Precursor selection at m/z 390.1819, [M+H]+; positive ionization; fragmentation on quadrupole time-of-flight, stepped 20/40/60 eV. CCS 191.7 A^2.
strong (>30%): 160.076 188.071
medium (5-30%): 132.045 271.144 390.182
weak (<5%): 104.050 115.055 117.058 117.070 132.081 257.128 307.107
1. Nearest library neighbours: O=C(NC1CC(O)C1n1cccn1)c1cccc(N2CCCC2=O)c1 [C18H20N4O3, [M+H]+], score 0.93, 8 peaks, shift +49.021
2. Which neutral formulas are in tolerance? C23H23N3O3 (+1.8 ppm), C10H28ClN9O3S (+5.6 ppm), C15H30ClF2N3O2S (+7.9 ppm); 93 CHNOPSFCl formulas within 10 ppm
3. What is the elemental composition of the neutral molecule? C23H23N3O3
4. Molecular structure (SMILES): C1CCN(c2cccc(C(=O)N3CCCCC3c3nc4ccccc4o3)c2)C1=O
